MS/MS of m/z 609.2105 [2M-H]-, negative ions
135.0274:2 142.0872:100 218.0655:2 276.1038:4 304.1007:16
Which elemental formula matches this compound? C16H19NO3S
Fragment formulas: 304.1007 C16H18NO3S-; 142.0872 C7H12NO2-
Present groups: carboxylic acid, amide, thioether, benzene ring
Deduced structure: CC(CN(C(=O)C1CSc2ccccc21)C1CC1)C(=O)O
MS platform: Bruker timsTOF Pro 2
Which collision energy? 40 eV
CCS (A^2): 240.3
